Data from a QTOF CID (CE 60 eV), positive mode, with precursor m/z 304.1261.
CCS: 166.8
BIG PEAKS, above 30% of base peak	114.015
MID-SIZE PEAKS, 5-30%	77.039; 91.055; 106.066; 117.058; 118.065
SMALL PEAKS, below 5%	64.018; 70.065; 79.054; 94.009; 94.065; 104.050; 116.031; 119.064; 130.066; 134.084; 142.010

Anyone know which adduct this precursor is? [M+H]+
Ion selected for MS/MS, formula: C16H16F2N3O+
Assignment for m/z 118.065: C8H8N+
Which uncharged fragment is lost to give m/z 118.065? C8H8F2N2O
Deduce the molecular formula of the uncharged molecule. C16H15F2N3O
Substructure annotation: amide, aniline nitrogen, benzene ring, pyridine, pyrrolidine, aryl fluoride
In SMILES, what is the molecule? O=C(c1ncc(F)cc1F)N1CCC(Nc2ccccc2)C1
